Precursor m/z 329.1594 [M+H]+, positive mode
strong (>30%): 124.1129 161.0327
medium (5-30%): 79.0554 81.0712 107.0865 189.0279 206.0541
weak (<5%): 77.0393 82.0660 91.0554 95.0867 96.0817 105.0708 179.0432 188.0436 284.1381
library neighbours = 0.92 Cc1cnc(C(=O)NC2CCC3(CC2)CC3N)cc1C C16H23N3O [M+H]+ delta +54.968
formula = C15H19F3N4O
fragments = 206.0541 C7H7F3N3O+, 189.0279 C7H4F3N2O+, 188.0436 C7H5F3N3+, 161.0327 C6H4F3N2+, 124.1129 C8H14N+, 95.0867 C7H11+, 82.0660 C5H8N+, 81.0712 C6H9+
smiles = Cc1cc(C(F)(F)F)nc(C(=O)NC2CCC3(CC2)CC3N)n1
instrument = Bruker timsTOF Pro 2
collision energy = 40 eV
ccs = 180.3
